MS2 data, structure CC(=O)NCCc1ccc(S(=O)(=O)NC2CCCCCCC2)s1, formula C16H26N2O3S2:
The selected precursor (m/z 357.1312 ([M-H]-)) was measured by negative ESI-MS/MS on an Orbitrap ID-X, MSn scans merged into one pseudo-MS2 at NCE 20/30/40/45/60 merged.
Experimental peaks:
63.9623 (rel. int. 100)
357.1304 (rel. int. 60)
190.0904 (rel. int. 51)
64.9701 (rel. int. 48)
286.0934 (rel. int. 13)
97.0115 (rel. int. 11)
166.0329 (rel. int. 7)
93.9883 (rel. int. 7)
